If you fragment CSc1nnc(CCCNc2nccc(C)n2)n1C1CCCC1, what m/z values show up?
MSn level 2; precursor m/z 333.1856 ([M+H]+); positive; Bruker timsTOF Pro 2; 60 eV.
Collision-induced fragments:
156.0596 (100), 141.0362 (52), 140.0285 (10), 129.0487 (4), 128.0283 (25), 110.0719 (39), 109.0639 (10), 108.0561 (9), 93.0458 (9), 89.0178 (23), 81.0459 (4), 74.0070 (7)
